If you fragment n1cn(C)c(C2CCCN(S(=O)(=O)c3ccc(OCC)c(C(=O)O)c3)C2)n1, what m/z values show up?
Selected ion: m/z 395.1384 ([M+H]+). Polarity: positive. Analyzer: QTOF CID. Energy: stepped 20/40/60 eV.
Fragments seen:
83.0734 [11] = C5H9N+;
84.0559 [12] = C3H6N3+;
110.0726 [29] = C5H8N3+;
136.0880 [12] = C7H10N3+;
137.0244 [11] = C7H5O3+;
138.1023 [9] = C7H12N3+;
147.0452 [11] = C9H7O2+;
195.0121 [14] = C9H7O3S+;
229.0755 [9] = C8H13N4O2S+;
377.1282 [100] = C17H21N4O4S+;
395.1396 [63] = C17H23N4O5S+
